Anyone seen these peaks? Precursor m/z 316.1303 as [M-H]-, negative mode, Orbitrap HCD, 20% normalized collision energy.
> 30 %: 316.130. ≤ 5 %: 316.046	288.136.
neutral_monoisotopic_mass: 317.1376. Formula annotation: C16H19N3O4. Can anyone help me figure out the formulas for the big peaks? 288.136 C15H18N3O3-. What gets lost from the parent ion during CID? CO (carbon monoxide) to 288.136. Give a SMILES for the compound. CC(C)(O)C1CCCN1C(=O)c1ccc2[nH]c(=O)c(=O)[nH]c2c1.
